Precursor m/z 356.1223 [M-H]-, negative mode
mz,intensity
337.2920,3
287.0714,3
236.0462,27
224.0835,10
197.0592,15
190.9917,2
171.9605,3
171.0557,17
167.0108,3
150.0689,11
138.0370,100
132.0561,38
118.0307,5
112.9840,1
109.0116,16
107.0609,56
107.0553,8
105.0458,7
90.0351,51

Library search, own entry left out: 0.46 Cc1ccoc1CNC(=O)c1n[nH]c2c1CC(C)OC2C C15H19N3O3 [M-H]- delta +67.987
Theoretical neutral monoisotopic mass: 357.1300
What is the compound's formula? C16H18F3N3O3
The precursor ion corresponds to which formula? C16H17F3N3O3-
Structure, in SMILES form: Cc1occ(C(F)(F)F)c1CNC(=O)c1n[nH]c2c1CC(C)OC2C
Instrument: Bruker timsTOF Pro 2
CE: 60 eV
CCS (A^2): 193.1
